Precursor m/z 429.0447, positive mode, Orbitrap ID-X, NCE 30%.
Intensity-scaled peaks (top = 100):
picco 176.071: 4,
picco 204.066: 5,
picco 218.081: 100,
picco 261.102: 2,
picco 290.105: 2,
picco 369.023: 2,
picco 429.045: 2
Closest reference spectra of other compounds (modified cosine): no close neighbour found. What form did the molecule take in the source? [M+H]+. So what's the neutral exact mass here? 428.0372. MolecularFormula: C20H17BrN2O4. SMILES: Brc1ccc(NC(=O)COc2cc(C(=O)OC)nc3ccc(C)cc23)cc1.
